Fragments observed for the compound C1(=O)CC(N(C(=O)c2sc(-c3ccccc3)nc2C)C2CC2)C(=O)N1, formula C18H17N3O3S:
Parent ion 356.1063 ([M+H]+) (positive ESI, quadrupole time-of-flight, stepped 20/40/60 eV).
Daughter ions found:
big peaks [30-100%] at m/z 356.107.
mid-size peaks [5-30%] at m/z 243.059,202.037,176.053,175.046,174.038,121.011,104.050.
small peaks [0-5%] at m/z 203.076,203.036,189.061,188.054.
Ion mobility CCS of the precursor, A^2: 186.8
